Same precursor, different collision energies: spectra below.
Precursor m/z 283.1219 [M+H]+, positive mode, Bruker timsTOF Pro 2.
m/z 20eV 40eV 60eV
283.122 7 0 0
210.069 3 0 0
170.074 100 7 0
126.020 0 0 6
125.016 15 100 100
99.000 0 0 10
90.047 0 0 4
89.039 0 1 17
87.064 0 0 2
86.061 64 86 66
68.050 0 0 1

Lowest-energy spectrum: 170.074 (C9H13ClN+) on top. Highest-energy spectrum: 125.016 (C7H6Cl+) on top.
What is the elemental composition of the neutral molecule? C14H19ClN2O2. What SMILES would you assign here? CCN(Cc1ccccc1Cl)C(=O)C1COCCN1.
